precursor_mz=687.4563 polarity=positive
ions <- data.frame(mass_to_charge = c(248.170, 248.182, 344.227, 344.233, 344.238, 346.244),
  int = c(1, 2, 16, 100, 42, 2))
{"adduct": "[2M+H]+", "formula": "C20H29N3O2", "precursor_ion": "C40H59N6O4+", "instrument": "Bruker timsTOF Pro 2", "collision_energy": "20 eV", "ccs": "273.8"}
